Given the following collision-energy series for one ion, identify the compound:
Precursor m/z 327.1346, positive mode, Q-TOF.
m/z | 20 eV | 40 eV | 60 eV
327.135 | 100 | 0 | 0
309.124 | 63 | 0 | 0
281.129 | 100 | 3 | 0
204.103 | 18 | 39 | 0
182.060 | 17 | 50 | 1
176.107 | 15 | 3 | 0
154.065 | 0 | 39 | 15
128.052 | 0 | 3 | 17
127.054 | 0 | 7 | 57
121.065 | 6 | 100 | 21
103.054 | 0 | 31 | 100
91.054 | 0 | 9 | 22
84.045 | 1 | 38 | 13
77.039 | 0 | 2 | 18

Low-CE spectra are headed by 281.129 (C17H17N2O2+); high-CE spectra are headed by 103.054 (C8H7+).
ADDUCT	[M+H]+
FORMULA	C18H18N2O4
SMILES	CC1CN(C(=O)c2ccc(C(=O)O)nc2)C(c2ccccc2)CO1
